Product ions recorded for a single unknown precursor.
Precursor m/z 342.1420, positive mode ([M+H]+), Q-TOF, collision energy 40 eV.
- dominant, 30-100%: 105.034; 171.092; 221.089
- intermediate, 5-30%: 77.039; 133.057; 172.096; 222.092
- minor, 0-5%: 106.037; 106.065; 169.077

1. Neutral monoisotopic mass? 341.1340
2. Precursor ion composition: C19H18F2N3O+
3. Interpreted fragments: 221.089 C12H11F2N2+, 133.057 C5H7F2N2+, 106.065 C7H8N+, 105.034 C7H5O+, 77.039 C6H5+
4. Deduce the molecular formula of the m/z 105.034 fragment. C7H5O+
5. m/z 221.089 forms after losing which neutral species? C7H7NO
6. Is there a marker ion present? 105.034 = benzoyl, 77.039 = phenyl
7. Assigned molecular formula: C19H17F2N3O
8. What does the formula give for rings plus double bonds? 12
9. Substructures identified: amide, benzene ring, imidazole
10. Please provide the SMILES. O=C(NC(Cc1nccn1C(F)F)c1ccccc1)c1ccccc1
